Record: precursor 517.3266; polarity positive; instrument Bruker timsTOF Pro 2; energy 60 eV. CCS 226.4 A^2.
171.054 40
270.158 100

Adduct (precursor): [2M+Na]+. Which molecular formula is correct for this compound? C14H21N3O. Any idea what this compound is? 2,5-dimethyl-N-[(6-methylpyridin-2-yl)methyl]pyrrolidine-1-carboxamide. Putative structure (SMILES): Cc1cccc(CNC(=O)N2C(C)CCC2C)n1.
